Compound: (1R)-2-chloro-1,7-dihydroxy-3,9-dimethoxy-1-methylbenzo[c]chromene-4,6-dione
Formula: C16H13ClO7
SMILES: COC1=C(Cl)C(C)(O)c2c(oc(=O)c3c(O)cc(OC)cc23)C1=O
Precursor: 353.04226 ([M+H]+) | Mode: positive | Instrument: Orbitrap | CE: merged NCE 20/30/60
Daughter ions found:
Tall: m/z 317.06601 / 335.03185 / 338.01902 / 353.04233
Medium: m/z 201.05475 / 205.08609 / 217.01326 / 229.04965 / 247.05991 / 289.07099 / 292.01377 / 302.04257 / 307.03760 / 309.05280 / 321.01641
